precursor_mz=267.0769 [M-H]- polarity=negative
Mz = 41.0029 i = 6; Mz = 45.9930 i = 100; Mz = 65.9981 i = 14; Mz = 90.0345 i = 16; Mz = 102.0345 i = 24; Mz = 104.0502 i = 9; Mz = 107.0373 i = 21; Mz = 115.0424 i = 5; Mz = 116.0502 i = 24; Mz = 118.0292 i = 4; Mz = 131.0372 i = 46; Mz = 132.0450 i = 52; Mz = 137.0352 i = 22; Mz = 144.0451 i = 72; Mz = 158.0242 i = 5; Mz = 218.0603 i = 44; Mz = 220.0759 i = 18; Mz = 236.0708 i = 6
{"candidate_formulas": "C11H16F3O2P (+0.7 ppm), C10H13ClN6O (+0.9 ppm), C15H12N2O3 (-2.3 ppm), C10H12F4N2O2 (+2.6 ppm), C15H15ClF2 (+4.3 ppm); 14 CHNOPSFCl formulas within 5 ppm", "formula": "C15H12N2O3", "precursor_ion": "C15H11N2O3-", "smiles": "O=C(C=CNc1cccc([N+](=O)[O-])c1)c1ccccc1", "instrument": "Orbitrap ID-X", "collision_energy": "NCE 60%"}
